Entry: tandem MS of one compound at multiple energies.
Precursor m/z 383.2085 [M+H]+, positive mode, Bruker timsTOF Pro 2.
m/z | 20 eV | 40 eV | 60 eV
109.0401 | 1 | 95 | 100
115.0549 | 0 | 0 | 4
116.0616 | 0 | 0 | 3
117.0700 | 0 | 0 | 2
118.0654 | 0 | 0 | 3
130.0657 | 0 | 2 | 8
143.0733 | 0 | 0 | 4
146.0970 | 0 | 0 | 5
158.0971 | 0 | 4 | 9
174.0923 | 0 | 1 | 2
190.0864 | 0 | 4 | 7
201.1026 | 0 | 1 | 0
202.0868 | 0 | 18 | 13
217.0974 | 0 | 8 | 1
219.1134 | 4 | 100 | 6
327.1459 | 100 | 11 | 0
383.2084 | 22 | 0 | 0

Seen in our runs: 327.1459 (C17H19N4O3+) tops the low-energy scan, 109.0401 (C5H5N2O+) tops the high-energy scan.
FRAGMENTS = 327.1459 C17H19N4O3+, 219.1134 C12H15N2O2+, 202.0868 C12H12NO2+, 109.0401 C5H5N2O+
FORMULA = C21H26N4O3
SMILES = Cc1cc(C(=O)N2CCc3c(cccc3N3CCOC3=O)C2)nn1C(C)(C)C
